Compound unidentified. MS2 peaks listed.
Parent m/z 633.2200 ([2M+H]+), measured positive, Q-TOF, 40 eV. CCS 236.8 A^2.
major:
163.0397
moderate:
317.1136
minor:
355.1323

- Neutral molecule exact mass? 316.1059
- Assign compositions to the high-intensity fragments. 317.1136 C16H17N2O5+; 163.0397 C9H7O3+
- From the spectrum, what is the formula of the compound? C16H16N2O5
- 2D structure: COC(=O)c1ccc(C(=O)N(C2CC2)C2CC(=O)NC2=O)cc1
